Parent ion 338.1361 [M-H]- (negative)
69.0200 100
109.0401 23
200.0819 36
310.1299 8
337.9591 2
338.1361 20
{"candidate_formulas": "C15H27ClFNO2S (-0.4 ppm), C11H17F4N7O (+0.9 ppm), C15H21N3O6 (+1.0 ppm), C16H17N7O2 (-2.9 ppm), C10H21F4N3O5 (+4.8 ppm); 25 CHNOPSFCl formulas within 5 ppm", "formula": "C16H17N7O2", "fragments": "109.0401 C5H5N2O-, 69.0200 CHN4-", "smiles": "Cn1ccnc1C(=O)c1cccc(NC(=O)CCCn2cnnn2)c1", "instrument": "Orbitrap ID-X", "collision_energy": "NCE 15"}
